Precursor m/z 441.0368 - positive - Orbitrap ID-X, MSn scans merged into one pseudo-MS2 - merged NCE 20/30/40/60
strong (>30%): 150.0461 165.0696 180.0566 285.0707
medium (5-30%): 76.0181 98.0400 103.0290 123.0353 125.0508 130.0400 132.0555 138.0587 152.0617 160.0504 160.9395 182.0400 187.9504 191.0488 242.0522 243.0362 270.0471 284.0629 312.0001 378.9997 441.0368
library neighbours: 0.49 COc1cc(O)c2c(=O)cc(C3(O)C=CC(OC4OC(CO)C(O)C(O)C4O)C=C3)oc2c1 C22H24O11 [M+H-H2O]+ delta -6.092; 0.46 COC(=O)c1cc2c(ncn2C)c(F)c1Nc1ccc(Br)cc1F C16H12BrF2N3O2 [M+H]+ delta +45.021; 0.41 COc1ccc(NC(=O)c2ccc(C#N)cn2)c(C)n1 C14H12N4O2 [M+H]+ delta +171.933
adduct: [M+H]+
formula: C17H15BrF2N4O3
smiles: Cn1cnc2c(F)c(Nc3ccc(Br)cc3F)c(C(=O)NOCCO)cc21
name: Binimetinib
